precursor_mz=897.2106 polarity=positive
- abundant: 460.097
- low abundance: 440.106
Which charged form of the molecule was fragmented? [2M+Na]+. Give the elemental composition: C19H23N3O5S2. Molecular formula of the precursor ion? C38H46N6NaO10S4+. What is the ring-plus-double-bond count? 10. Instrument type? Bruker timsTOF Pro 2. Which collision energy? stepped 20/40/60 eV. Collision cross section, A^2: 271.1.
